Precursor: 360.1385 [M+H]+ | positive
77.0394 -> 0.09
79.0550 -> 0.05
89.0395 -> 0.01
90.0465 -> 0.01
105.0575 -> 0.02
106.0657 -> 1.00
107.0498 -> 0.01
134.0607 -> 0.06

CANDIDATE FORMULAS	C26H17NO (+0.6 ppm), C18H21N3O3S (+2.4 ppm), C18H24ClF2NS (+7.3 ppm), C14H25Cl2F2N3O (-8.5 ppm); 79 CHNOPSFCl formulas within 10 ppm
FORMULA	C18H21N3O3S
FRAGMENTS	134.0607 C8H8NO+; 106.0657 C7H8N+; 79.0550 C6H7+; 77.0394 C6H5+
DIAGNOSTIC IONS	77.0394 = phenyl
SMILES	NC(=O)c1ccc(CNC2CCN(S(=O)(=O)c3ccccc3)C2)cc1
NAME	4-({[(3S)-1-(benzenesulfonyl)pyrrolidin-3-yl]amino}methyl)benzamide
INSTRUMENT	Bruker timsTOF Pro 2
COLLISION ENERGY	60 eV
CCS	188.8
